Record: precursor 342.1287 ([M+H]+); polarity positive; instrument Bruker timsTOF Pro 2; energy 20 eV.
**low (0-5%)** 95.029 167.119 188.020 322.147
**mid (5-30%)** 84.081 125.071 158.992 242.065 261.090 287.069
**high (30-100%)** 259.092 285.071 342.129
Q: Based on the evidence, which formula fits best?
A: C15H20FN3O3S
Q: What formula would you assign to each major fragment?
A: 285.071 C12H14FN2O3S+; 259.092 C11H16FN2O2S+; 242.065 C11H13FNO2S+; 158.992 C6H4FO2S+; 84.081 C5H10N+
Q: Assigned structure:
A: C=CCNC(=O)N1CCCC(NS(=O)(=O)c2cccc(F)c2)C1
Q: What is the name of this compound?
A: 3-(3-fluorobenzenesulfonamido)-N-(prop-2-en-1-yl)piperidine-1-carboxamide
